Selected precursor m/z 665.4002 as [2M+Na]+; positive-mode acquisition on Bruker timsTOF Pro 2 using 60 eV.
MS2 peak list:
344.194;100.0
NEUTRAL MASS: 321.2052
FORMULA: C17H27N3O3
PRECURSOR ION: C34H54N6NaO6+
